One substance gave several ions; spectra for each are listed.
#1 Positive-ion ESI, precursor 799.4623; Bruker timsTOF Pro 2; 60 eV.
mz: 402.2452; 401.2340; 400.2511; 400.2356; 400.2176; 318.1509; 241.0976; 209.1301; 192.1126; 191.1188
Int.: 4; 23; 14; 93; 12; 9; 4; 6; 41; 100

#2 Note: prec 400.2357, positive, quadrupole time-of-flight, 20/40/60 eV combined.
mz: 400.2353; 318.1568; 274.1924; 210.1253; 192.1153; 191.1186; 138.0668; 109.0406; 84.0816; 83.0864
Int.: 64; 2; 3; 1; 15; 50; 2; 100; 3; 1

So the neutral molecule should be 399.2275 from 799.4623 as [2M+H]+, 399.2284 from 400.2357 as [M+H]+.
1. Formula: C21H29N5O3
2. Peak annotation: from the [M+H]+ precursor, 191.1186 C11H15N2O+, 109.0406 C5H5N2O+
3. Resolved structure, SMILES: Cc1cc(C(=O)N2CCC(n3ncc(C(=O)O)c3C)CC2)nn1C1CCCCC1
